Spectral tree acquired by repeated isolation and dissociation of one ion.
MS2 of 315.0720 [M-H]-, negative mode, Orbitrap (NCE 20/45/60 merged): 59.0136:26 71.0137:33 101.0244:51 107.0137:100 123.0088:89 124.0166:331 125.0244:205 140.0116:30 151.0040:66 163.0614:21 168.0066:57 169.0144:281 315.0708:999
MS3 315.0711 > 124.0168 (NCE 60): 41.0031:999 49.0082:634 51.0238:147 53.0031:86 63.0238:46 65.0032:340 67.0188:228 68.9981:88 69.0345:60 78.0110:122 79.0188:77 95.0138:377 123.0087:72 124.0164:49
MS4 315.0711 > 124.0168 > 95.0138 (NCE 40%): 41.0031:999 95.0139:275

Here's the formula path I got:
C13H15O9- -(C7H11O6)-> C6H4O3- -(CHO)-> C5H3O2-
Question: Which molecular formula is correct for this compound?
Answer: C13H16O9
Question: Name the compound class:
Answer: Benzene and substituted derivatives / Benzoic acids and derivatives
Question: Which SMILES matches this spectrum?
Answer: O=C(OC1COC(CO)C(O)C1O)c1cc(O)c(O)c(O)c1
Question: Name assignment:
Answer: Ginnalin C
Question: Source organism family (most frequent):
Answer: Sapindaceae
